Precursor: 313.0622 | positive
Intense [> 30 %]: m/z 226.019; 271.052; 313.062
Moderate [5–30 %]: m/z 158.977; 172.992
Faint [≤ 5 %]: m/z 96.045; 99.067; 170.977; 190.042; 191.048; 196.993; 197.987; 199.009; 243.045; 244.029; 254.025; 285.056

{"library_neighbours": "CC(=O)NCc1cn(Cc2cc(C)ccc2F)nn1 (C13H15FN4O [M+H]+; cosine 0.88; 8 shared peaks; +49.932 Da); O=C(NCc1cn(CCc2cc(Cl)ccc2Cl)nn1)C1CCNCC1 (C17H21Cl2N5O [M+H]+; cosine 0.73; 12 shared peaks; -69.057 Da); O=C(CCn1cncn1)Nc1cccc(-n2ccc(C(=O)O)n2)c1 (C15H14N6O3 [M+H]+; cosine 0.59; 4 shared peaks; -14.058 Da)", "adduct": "[M+H]+", "formula": "C13H14Cl2N4O", "fragments": "271.052 C11H13Cl2N4+, 254.025 C11H10Cl2N3+, 172.992 C8H7Cl2+, 158.977 C7H5Cl2+", "groups": "amide; benzene ring; aryl chloride", "smiles": "CC(=O)NCc1cn(CCc2cc(Cl)ccc2Cl)nn1", "instrument": "Bruker timsTOF Pro 2", "collision_energy": "20 eV", "ccs": "164.9"}
